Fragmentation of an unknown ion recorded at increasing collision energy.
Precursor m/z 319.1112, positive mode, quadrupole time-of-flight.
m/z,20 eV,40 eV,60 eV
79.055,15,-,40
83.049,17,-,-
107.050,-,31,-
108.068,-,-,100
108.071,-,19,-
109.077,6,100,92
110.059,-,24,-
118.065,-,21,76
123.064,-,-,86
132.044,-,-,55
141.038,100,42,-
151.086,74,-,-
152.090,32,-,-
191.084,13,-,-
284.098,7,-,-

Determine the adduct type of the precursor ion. [M+H]+. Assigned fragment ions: 151.086 C8H11N2O+, 141.038 C7H9OS+, 132.044 C8H6NO+, 118.065 C8H8N+, 109.077 C6H9N2+, 83.049 C5H7O+, 79.055 C6H7+. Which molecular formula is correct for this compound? C16H18N2O3S. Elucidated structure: CC(=O)Nc1cccc(NC(=O)C(C)Sc2ccoc2C)c1.
